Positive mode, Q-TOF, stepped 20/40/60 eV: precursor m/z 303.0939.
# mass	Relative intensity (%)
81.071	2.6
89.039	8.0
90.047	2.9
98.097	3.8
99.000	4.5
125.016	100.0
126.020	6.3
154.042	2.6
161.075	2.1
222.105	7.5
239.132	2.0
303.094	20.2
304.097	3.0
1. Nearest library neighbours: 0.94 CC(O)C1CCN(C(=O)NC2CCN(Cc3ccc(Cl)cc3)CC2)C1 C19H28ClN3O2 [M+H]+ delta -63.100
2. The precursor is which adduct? [M+H]+
3. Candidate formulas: C17H16FO2P (-1.9 ppm), C12H24Cl2O2S (-2.6 ppm), C13H19ClN2O2S (+3.5 ppm), C19H11FN2O (+3.6 ppm), C9H18O11 (+5.7 ppm); 56 CHNOPSFCl formulas within 10 ppm
4. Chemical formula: C13H19ClN2O2S
5. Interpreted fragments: 125.016 C7H6Cl+, 98.097 C6H12N+, 89.039 C7H5+
6. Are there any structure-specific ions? 125.016 = chlorobenzyl
7. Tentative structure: NCC1CCCC1NS(=O)(=O)Cc1ccccc1Cl
